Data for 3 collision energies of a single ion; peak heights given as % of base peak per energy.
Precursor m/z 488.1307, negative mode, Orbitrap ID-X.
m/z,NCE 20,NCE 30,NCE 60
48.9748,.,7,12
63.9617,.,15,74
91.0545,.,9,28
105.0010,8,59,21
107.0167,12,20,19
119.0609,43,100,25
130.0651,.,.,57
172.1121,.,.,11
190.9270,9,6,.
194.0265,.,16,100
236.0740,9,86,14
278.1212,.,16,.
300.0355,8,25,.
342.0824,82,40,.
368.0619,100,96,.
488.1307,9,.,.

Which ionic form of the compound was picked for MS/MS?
[M-H]-
Determine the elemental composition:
C23H27N3O5S2
Which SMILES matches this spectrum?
CCCS(=O)(=O)c1c(S(=O)(=O)CCC)c2c(C)cccn2c1C(=O)NN=Cc1ccccc1
